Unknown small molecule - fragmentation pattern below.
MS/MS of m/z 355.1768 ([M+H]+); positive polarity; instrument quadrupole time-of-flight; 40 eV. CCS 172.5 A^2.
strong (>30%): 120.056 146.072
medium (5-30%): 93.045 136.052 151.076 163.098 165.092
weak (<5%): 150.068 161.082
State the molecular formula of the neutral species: C19H22N4O3. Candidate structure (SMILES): COc1cccc(CCC(=O)NC(C)c2nnc3ccccn23)c1OC.
